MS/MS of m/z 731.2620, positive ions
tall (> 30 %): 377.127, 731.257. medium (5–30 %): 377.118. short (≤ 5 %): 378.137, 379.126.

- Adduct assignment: [2M+Na]+
- Molecular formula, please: C15H22N4O4S
- Precursor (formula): C30H44N8NaO8S2+
- Instrument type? Bruker timsTOF Pro 2
- CE: 20 eV
- CCS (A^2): 254.4
